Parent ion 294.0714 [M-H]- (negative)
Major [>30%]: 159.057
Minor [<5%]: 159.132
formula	C16H13N3OS
smiles	Cc1ccc(C(=O)Nc2nc(-c3ccccc3)ns2)cc1
instrument	Bruker timsTOF Pro 2
collision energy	40 eV
ccs	172.1
